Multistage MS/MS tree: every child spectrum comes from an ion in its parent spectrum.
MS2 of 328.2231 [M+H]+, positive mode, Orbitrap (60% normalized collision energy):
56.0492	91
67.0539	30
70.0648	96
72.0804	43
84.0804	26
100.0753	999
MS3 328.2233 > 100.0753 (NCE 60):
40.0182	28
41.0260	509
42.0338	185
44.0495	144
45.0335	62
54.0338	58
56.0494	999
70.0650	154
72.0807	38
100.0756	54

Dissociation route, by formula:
C16H30N3O4+ -(C11H20N2O3)-> C5H10NO+
{"formula": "C16H29N3O4", "smiles": "CC(C)CC(C(=O)O)N1CCN(C(=O)CN2CCOCC2)CC1"}
